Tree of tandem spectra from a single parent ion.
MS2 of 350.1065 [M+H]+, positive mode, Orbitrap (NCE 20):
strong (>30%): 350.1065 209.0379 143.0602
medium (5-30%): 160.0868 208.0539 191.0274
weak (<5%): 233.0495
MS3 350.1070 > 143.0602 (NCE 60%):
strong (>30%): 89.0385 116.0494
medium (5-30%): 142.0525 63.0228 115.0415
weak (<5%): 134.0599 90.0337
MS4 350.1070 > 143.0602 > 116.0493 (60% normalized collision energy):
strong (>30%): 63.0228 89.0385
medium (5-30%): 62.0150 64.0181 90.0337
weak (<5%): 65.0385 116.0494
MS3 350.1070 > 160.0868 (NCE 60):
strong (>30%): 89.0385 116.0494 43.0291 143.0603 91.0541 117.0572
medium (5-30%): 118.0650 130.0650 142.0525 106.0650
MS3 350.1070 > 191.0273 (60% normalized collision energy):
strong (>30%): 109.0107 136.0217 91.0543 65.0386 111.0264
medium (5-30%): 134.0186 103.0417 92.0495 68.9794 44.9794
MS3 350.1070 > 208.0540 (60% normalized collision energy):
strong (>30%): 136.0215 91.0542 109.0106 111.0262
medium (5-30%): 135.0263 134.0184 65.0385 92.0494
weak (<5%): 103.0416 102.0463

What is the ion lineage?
C18H16N5OS+ -(C9H9N3OS)-> C9H7N2+ -(CHN)-> C8H6N+
C18H16N5OS+ -(C9H6N2OS)-> C9H10N3+
C18H16N5OS+ -(C9H9N3)-> C9H7N2OS+
C18H16N5OS+ -(C9H6N2)-> C9H10N3OS+
Best-fit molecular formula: C18H15N5OS
Write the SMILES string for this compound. Cc1ccc(-c2cc(C(=O)NN=Cc3c[nH]c4ccccc34)n[nH]2)s1
